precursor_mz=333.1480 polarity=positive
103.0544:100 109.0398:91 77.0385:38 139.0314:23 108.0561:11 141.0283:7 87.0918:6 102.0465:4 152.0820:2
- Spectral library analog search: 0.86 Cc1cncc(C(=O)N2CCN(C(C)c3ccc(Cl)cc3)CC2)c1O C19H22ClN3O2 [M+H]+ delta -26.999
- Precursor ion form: [M+H]+
- Formula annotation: C17H21ClN4O
- Major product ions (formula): 139.0314 C8H8Cl+; 109.0398 C5H5N2O+; 108.0561 C5H6N3+; 103.0544 C8H7+; 77.0385 C6H5+
- Report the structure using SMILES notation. Cc1cc(C(=O)N2CCN(C(C)c3ccc(Cl)cc3)CC2)[nH]n1
- Instrument: Bruker timsTOF Pro 2
- Which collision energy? 60 eV
- Collision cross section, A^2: 184.4
